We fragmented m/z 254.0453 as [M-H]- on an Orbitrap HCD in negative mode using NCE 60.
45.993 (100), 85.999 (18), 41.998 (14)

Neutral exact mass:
255.0523
Formula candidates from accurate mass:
C9H10ClN5O2 (+1.1 ppm), C8H18NO2PS2 (+3.6 ppm), C7H6FN7O3 (+3.8 ppm), C7H9N7O2S (-5.0 ppm); 12 CHNOPSFCl formulas within 5 ppm
Formula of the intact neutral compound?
C9H10ClN5O2
What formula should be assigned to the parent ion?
C9H9ClN5O2-
Q: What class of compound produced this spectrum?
Organic nitrogen compounds > Organonitrogen compounds > Guanidines
Which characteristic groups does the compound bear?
nitro, guanidine, pyridine, aryl chloride
In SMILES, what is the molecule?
C1(N[N+](=O)[O-])=NCCN1Cc1ccc(Cl)nc1
Identified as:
Imidacloprid
